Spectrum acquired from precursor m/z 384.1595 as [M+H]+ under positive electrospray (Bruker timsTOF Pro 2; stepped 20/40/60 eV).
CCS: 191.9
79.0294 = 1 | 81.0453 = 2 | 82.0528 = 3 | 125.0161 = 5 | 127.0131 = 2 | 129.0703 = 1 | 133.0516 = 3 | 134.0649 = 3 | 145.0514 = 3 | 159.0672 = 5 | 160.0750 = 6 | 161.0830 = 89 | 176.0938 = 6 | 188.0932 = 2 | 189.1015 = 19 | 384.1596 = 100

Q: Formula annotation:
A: C20H22ClN5O
Q: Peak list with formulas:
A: 176.0938 C8H10N5+, 161.0830 C8H9N4+, 160.0750 C10H10NO+, 159.0672 C8H7N4+, 125.0161 C7H6Cl+
Q: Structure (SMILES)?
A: Clc1ccc(C2(CNc3ccc4nnc(C5CC5)n4n3)CCOCC2)cc1
